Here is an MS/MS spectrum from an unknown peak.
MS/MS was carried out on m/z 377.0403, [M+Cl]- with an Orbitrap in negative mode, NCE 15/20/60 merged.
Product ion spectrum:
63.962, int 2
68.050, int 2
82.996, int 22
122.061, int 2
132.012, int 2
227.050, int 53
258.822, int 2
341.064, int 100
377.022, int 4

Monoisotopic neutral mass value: 342.0708
Which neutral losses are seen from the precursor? ClH (hydrogen chloride) to 341.064
Chemical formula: C14H18N2O4S2
Degrees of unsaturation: 7
SMILES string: Cc1onc(C)c1S(=O)(=O)NC1(c2cccs2)CCOCC1
